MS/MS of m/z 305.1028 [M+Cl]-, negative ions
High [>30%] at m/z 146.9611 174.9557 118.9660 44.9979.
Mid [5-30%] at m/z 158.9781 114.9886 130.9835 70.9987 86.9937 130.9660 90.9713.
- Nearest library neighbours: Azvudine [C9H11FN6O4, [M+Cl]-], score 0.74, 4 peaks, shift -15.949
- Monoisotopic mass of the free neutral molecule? 270.1328
- Candidate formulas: C8H19FN4O5 (-2.0 ppm), C11H18N4O4 (+2.2 ppm), C9H20F2N4OS (+3.0 ppm), C10H23ClN2O4 (-4.6 ppm); 8 CHNOPSFCl formulas within 5 ppm
- Molecular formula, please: C11H18N4O4
- What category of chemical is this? Imidazoles
- Identify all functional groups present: alcohol; tertiary amine; nitro; morpholine; imidazole
- Enter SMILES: Cc1ncc([N+](=O)[O-])n1CC(O)CN1CCOCC1
- What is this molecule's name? Morinidazole (R enantiomer)
- Instrument: Orbitrap ID-X, MSn scans merged into one pseudo-MS2
- Which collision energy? NCE 15/20/40/60 merged
